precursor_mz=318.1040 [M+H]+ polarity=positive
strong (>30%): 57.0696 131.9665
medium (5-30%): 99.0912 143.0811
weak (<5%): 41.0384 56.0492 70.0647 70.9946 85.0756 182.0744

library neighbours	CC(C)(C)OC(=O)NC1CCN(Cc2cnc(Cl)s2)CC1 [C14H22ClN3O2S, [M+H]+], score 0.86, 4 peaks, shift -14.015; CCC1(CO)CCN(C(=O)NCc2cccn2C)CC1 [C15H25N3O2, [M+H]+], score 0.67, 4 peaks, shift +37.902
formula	C13H20ClN3O2S
fragments	131.9665 C4H3ClNS+; 99.0912 C5H11N2+; 57.0696 C4H9+
diagnostic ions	57.0696 = butyl cation
smiles	CC(C)(C)OC(=O)N1CCN(Cc2cnc(Cl)s2)CC1
instrument	Orbitrap ID-X
collision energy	NCE 60
